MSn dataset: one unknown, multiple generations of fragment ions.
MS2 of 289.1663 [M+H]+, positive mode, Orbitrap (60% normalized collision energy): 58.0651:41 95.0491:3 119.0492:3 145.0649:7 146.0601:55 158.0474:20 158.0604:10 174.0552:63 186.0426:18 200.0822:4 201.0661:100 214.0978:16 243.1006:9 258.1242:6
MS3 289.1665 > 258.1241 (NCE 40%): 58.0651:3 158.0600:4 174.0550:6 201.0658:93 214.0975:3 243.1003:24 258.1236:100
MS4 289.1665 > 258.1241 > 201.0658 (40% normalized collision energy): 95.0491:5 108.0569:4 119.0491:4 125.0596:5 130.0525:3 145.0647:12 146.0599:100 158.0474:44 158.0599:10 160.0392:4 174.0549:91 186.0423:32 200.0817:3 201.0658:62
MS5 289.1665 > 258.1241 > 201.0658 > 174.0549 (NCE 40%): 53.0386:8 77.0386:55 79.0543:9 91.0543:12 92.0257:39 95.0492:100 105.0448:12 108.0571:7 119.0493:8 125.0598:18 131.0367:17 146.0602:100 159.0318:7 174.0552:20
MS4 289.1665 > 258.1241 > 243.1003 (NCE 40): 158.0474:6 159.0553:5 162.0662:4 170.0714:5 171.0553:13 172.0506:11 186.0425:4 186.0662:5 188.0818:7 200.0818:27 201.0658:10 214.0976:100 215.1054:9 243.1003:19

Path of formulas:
C15H21N4O2+ -(CH5N)-> C14H16N3O2+ -(C3H7N)-> C11H9N2O2+ -(CHN)-> C10H8NO2+
C15H21N4O2+ -(CH5N)-> C14H16N3O2+ -(CH3)-> C13H13N3O2+
What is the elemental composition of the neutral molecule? C15H20N4O2
Q: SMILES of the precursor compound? CNCCN(C)C(=O)c1cn[nH]c1-c1ccc(OC)cc1
